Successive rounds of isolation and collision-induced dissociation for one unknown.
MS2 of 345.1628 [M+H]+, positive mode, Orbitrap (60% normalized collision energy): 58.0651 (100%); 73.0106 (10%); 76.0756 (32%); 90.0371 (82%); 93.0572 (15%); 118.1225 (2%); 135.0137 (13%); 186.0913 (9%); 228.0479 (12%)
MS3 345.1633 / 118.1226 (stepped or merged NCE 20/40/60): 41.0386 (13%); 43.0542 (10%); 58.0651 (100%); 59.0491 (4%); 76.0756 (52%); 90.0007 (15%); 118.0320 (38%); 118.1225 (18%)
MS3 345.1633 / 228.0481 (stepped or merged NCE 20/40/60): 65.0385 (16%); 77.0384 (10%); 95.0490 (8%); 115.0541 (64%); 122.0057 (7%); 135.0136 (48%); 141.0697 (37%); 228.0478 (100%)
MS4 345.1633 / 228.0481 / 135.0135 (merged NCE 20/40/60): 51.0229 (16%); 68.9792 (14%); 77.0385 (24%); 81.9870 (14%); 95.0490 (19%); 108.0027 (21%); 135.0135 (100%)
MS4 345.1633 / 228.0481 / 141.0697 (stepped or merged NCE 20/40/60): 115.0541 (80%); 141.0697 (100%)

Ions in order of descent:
C19H25N2O2S+, minus C13H9NOS gives C6H16NO+
C19H25N2O2S+, minus C6H15NO gives C13H10NOS+, minus C6H5O gives C7H5NS+
C19H25N2O2S+, minus C6H15NO gives C13H10NOS+, minus C2HNOS gives C11H9+
Formula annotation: C19H24N2O2S
Identify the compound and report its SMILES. c1(NC(=S)NCCCOC(C)C)ccc(Oc2ccccc2)cc1
